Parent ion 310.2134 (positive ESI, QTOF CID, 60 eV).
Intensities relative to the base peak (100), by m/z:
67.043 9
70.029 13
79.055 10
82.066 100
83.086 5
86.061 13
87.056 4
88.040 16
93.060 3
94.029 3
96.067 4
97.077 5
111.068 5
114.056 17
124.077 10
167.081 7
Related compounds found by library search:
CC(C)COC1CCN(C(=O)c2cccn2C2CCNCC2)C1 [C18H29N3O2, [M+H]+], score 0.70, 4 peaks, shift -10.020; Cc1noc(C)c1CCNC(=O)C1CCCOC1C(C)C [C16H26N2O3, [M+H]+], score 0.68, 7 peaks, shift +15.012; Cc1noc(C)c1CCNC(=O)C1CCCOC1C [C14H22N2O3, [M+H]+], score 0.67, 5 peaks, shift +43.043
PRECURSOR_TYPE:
[M+H]+
Neutral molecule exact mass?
309.2052
State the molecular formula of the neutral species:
C16H27N3O3
Resolved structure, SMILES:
Cc1noc(C)c1CCNC(=O)N1CCOCC1CC(C)C
